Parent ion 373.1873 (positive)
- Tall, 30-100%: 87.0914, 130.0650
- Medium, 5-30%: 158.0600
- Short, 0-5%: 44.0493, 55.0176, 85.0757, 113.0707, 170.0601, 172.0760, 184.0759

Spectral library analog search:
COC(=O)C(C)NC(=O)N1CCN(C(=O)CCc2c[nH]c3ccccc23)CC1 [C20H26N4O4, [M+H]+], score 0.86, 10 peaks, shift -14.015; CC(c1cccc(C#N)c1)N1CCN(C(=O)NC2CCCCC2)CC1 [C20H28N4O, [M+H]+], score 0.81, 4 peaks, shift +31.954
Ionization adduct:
[M+H]+
Which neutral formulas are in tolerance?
C19H24N4O4 (+0.7 ppm), C21H31Cl2F (+3.6 ppm), C12H21FN10O3 (+4.9 ppm); 37 CHNOPSFCl formulas within 5 ppm
Elemental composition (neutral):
C19H24N4O4
Which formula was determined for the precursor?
C19H25N4O4+
Fragment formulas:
130.0650 C9H8N+, 113.0707 C5H9N2O+, 87.0914 C4H11N2+, 55.0176 C3H3O+, 44.0493 C2H6N+
What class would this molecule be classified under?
Indoles and derivatives / Tryptamines and derivatives
Structure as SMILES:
O=C(O)CCNC(=O)N1CCN(C(=O)CCc2c[nH]c3ccccc23)CC1
Instrument:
Orbitrap ID-X
Energy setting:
NCE 60
